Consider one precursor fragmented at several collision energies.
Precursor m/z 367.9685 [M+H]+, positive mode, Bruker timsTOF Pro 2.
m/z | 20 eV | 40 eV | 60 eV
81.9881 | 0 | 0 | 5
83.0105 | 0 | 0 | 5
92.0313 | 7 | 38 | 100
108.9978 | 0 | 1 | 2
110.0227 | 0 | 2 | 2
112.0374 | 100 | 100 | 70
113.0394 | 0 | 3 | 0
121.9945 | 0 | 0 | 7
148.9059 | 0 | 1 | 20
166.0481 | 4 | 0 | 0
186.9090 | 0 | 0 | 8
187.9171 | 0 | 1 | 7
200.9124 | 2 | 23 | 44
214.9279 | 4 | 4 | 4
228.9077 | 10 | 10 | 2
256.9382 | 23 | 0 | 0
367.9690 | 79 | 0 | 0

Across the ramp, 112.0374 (C3H5F3N+) is the base peak at the low end and 92.0313 (C3H4F2N+) at the high end.
- Top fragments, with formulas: 256.9382 C8H6BrN2OS+; 228.9077 C6H2BrN2OS+; 112.0374 C3H5F3N+; 92.0313 C3H4F2N+
- Which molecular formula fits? C11H9BrF3N3OS
- Write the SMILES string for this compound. FC(F)(F)CN1CC(c2nc(-c3cc(Br)cs3)no2)C1
